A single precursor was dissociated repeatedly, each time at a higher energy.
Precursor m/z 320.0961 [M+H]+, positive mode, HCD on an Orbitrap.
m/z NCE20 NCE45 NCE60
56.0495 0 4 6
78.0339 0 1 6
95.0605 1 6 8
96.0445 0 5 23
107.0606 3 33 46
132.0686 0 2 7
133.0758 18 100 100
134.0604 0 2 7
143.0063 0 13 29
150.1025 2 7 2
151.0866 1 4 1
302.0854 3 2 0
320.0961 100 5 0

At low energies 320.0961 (C16H16ClFN3O+) dominates the spectrum; 133.0758 (C8H9N2+) does so at high energies.
Question: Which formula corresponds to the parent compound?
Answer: C16H15ClFN3O
Question: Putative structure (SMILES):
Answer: O=C(Cc1c(F)cccc1Cl)NC1CN(c2ccccn2)C1
